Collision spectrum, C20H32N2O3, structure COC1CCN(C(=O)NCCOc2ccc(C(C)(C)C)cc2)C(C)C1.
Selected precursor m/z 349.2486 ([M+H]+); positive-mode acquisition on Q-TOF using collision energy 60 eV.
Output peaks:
m/z: 71.0502; 72.0454; 79.0553; 81.0710; 96.0813; 98.0972; 99.0558; 114.0556
rel_int: 544; 114; 330; 359; 109; 1000; 761; 648
label: C4H7O+; C3H6NO+; C6H7+; C6H9+; C6H10N+; C6H12N+; C4H7N2O+; C5H8NO2+
